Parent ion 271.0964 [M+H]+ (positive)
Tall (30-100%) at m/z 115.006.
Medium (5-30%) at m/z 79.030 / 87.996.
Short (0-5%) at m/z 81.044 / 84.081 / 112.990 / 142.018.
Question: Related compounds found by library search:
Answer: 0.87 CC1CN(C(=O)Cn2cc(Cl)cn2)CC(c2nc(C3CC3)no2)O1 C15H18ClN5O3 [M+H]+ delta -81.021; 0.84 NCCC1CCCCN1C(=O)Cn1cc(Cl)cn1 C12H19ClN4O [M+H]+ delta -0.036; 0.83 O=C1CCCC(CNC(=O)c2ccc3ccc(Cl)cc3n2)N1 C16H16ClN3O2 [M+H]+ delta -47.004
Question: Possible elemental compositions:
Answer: C7H16FN4O4P (-0.7 ppm), C11H15ClN4O2 (+2.9 ppm), C11H17F3O2S (-3.7 ppm), C11H14F4O3 (+4.5 ppm), C7H13F3N6S (+6.2 ppm); 32 CHNOPSFCl formulas within 10 ppm
Question: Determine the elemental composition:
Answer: C11H15ClN4O2
Question: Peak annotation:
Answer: 115.006 C4H4ClN2+, 84.081 C5H10N+
Question: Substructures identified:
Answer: amide, lactam, pyrazole, aryl chloride
Question: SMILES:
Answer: C1(=O)NCCCN(C(=O)Cn2cc(Cl)cn2)C1C
Question: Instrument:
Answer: Bruker timsTOF Pro 2
Question: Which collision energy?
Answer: 60 eV
Question: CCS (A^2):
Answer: 155.6
